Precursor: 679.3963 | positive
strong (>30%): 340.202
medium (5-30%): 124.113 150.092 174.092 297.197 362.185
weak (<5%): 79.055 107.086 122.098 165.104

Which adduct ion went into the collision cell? [2M+H]+
Which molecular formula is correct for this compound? C20H25N3O2
Parent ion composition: C40H51N6O4+
Please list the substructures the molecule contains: lactam; urea; benzene ring; pyrrolidine
What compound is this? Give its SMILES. O=C(NCc1cccc(N2CCCC2=O)c1)N1CC2CC=CCC2C1
Instrument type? Bruker timsTOF Pro 2
Energy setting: stepped 20/40/60 eV
CCS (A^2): 255.1
